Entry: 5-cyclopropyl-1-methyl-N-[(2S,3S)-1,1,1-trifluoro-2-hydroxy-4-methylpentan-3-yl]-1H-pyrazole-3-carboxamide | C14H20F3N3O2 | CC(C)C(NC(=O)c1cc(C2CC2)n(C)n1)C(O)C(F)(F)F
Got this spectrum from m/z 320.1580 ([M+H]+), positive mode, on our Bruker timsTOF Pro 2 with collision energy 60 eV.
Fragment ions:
80.050[437],81.058[214] (C5H7N+),83.061[186] (C4H7N2+),94.065[176],95.061[1000] (C5H7N2+),107.061[141],121.077[209],123.092[208] (C7H11N2+)
